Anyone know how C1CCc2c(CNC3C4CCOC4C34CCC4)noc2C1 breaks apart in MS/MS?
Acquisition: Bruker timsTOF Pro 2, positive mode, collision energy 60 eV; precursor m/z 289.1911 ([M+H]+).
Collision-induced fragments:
STRONG (> 30 %): 77.040, 79.055, 81.071, 91.055
MEDIUM (5–30 %): 65.040, 67.055, 93.071, 109.066
CCS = 172.2
